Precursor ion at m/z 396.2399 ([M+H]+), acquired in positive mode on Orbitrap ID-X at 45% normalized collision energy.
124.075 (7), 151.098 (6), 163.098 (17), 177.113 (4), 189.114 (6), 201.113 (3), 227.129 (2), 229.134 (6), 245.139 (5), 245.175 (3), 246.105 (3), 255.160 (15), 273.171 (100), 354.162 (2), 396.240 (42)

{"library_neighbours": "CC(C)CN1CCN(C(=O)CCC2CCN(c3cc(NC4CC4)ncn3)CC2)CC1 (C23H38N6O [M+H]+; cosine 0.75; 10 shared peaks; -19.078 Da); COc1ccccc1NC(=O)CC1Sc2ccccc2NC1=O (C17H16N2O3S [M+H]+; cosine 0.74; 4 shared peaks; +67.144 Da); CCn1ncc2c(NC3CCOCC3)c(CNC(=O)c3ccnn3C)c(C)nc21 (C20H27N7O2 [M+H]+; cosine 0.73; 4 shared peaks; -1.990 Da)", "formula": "C22H29N5O2", "groups": "amide; methoxy; benzene ring; piperidine; pyrimidine", "smiles": "COc1cccc(NC(=O)CCC2CCN(c3cc(NC4CC4)ncn3)CC2)c1"}
